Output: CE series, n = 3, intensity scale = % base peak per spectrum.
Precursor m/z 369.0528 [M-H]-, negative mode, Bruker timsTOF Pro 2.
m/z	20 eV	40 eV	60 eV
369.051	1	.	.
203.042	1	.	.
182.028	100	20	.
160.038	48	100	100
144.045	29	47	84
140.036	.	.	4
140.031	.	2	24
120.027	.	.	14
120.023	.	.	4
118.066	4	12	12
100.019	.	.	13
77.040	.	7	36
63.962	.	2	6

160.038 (C7H5F3N-) becomes the base peak at high energy, while 182.028 (C8H8NO2S-) holds that role at low energy.
Fragments: 182.028 C8H8NO2S-; 160.038 C7H5F3N-; 144.045 C9H6NO-; 140.031 C7H4F2N-; 118.066 C8H8N-; 100.019 C7H2N-; 77.040 C6H5-
Formula: C16H13F3N2O3S
Smiles: O=S1(=O)CC(NC(=O)Nc2ccc(C(F)(F)F)cc2)c2ccccc21
